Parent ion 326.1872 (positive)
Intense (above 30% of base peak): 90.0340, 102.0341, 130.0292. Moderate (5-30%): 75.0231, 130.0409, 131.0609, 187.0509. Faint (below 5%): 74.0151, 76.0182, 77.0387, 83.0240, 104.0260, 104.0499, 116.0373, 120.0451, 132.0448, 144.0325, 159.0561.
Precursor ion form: [M+H]+
Monoisotopic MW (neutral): 325.1790
Candidate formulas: C11H25ClFN7O (+1.9 ppm), C19H23N3O2 (+2.8 ppm), C9H21F2N9O2 (+4.0 ppm), C14H21F2N7 (-8.4 ppm); 27 CHNOPSFCl formulas within 10 ppm
Top-ranked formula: C19H23N3O2
Assign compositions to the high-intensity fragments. 187.0509 C10H7N2O2+, 131.0609 C8H7N2+, 130.0292 C8H4NO+, 102.0341 C7H4N+, 90.0340 C6H4N+
Structure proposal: Cc1noc(-c2ccccc2C(=O)NC2CC2C2CCCCC2)n1
MS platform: Bruker timsTOF Pro 2
Collision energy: 60 eV
CCS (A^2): 184.1
